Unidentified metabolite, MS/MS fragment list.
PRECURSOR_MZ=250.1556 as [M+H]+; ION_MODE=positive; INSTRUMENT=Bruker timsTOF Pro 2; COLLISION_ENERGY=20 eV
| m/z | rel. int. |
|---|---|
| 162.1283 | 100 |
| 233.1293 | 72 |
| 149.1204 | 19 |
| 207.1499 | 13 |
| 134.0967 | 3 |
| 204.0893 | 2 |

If [M+H]+ is correct, the neutral compound is 250.1556 - 1.0073 = 249.1483 Da.
10 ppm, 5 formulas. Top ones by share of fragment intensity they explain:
C10H20FN3O3 -2.2 ppm, 0%
C13H19N3O2 +2.4 ppm, 99%
C11H24NO3P -4.2 ppm, 0%
C8H20ClN7 +5.8 ppm, 1%
The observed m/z 162.1283 matches C11H16N+, which is contained in C13H19N3O2 and absent from C8H20ClN7.
Fragment-based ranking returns C13H19N3O2; error = +2.4 ppm, RDBE = 6.
Subformula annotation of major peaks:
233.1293 C13H17N2O2+, loss of ammonia (H3N)
207.1499 C12H19N2O+, loss of isocyanic acid (CHNO)
162.1283 C11H16N+, loss of C2H4N2O2
149.1204 C10H15N+, loss of C3H5N2O2
Annotation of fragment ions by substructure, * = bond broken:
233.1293 *C(=O)NC(=O)CN(CC)c1ccc(C)cc1C
207.1499 *NC(=O)CN(CC)c1ccc(C)cc1C
162.1283 *CN(CC)c1ccc(C)cc1C
149.1204 *N(CC)c1ccc(C)cc1C
What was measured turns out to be c1(C)ccc(N(CC)CC(=O)NC(N)=O)c(C)c1, i.e. C13H19N3O2.
